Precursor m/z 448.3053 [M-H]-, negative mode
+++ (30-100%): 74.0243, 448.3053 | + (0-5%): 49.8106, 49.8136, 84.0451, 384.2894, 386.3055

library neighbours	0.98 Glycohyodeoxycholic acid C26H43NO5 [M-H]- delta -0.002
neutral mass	449.3141
candidate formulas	C24H45F2NO2S (-3.0 ppm), C26H43NO5 (-3.4 ppm), C22H47N3O2S2 (+3.6 ppm); 14 CHNOPSFCl formulas within 5 ppm
formula	C26H43NO5
fragments	386.3055 C25H40NO2-, 74.0243 C2H4NO2-
class	Steroids and steroid derivatives / Bile acids, alcohols and derivatives
np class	Terpenoids; Steroids
smiles	CC(CCC(=O)NCC(=O)O)C1CCC2C3C(O)CC4CC(O)CCC4(C)C3CCC12C
main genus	Homo
instrument	Orbitrap ID-X
collision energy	merged NCE 20/60
